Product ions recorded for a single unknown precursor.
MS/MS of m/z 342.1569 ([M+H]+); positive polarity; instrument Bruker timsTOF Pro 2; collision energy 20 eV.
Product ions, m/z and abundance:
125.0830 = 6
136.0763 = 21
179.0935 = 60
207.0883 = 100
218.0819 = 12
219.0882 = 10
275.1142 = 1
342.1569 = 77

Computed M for [M+H]+: 342.1569 - 1.0073 = 341.1496
Accurate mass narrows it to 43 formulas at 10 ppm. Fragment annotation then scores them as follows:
C15H24N3O4P -2.4 ppm, 100%
C17H19N5O3 +2.4 ppm, 100%
C17H27NO2S2 +3.8 ppm, 100%
C12H20ClN9O +5.0 ppm, 100%
Equal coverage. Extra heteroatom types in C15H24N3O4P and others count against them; C17H19N5O3 stands (+2.4 ppm, RDBE 11).
Top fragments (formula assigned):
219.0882 C10H11N4O2+, loss of C7H9NO
218.0819 C12H12NO3+, loss of C5H8N4
207.0883 C9H11N4O2+, loss of C8H9NO
179.0935 C8H11N4O+, loss of C9H9NO2
136.0763 C8H10NO+, loss of C9H10N4O2
Candidate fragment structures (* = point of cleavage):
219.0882 *CC(CC(*)=O)C(=O)Nc1nncn1C1CC1
218.0819 *C(=O)C1CC(=O)N(c2ccc(OC)cc2)C1
207.0883 *C(=O)CC(*)C(=O)Nc1nncn1C1CC1
136.0763 *CN(*)c1ccc(OC)cc1
It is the C17H19N5O3 compound drawn as COc1ccc(N2CC(C(=O)Nc3nncn3C3CC3)CC2=O)cc1.
